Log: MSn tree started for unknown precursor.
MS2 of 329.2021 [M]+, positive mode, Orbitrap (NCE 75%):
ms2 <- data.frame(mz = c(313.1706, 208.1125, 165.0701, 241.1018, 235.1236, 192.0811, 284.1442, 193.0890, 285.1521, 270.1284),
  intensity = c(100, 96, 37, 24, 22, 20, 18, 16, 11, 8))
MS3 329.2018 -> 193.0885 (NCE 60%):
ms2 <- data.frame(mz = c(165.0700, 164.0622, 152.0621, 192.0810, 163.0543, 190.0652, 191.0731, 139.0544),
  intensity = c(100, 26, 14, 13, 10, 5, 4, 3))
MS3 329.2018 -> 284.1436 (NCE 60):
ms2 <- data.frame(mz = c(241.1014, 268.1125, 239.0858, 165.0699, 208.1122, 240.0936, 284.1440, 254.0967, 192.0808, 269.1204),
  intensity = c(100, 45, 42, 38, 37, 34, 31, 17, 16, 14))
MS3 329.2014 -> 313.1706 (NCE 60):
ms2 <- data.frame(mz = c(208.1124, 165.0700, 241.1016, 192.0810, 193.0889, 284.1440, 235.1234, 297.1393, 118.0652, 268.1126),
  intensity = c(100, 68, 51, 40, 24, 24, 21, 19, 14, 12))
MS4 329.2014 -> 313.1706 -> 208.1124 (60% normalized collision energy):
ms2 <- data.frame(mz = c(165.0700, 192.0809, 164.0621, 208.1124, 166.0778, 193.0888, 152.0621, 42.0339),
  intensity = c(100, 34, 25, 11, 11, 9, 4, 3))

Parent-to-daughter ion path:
C23H25N2+ -(C9H14N)-> C14H11N+
C23H25N2+ -(C2H7N)-> C21H18N+
C23H25N2+ -(CH4)-> C22H21N2+ -(C7H7N)-> C15H14N+
1. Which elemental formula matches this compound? C23H25N2+
2. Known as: Malachite green cation
3. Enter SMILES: CN(C)c1ccc(C(=C2C=CC(=[N+](C)C)C=C2)c2ccccc2)cc1
